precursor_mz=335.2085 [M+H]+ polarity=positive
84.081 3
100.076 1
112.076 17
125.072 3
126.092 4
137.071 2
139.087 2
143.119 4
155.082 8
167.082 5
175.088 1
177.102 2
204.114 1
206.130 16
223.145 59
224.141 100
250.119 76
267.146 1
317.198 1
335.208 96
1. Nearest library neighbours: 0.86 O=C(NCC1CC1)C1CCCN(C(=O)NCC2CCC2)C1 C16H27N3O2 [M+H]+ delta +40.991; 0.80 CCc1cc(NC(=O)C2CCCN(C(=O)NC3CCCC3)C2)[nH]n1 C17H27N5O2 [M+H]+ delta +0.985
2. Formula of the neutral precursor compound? C17H26N4O3
3. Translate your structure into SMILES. C1C(C(=O)NCc2cc(C)on2)CCCN1C(=O)NC1CCCC1
4. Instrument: Bruker timsTOF Pro 2
5. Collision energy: 20 eV
6. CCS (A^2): 182.8
